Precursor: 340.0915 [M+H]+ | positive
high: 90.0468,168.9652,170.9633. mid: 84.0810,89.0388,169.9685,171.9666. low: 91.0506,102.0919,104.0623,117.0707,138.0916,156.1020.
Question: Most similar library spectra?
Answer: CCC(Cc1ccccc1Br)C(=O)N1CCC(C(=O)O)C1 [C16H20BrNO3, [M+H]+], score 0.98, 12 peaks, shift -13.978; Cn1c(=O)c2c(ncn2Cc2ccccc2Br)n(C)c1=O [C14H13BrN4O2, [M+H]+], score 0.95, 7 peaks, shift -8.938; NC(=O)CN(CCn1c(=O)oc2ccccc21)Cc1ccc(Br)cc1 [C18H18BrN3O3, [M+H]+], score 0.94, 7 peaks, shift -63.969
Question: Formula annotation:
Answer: C16H22BrNO2
Question: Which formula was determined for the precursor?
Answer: C16H23BrNO2+
Question: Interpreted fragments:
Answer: 168.9652 C7H6Br+; 90.0468 C7H6+; 84.0810 C5H10N+
Question: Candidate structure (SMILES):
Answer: c1ccc(Br)cc1CC(CC)C(=O)N1CCC(O)CC1
Question: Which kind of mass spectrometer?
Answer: Bruker timsTOF Pro 2
Question: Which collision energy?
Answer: 60 eV
Question: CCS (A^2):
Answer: 167.3
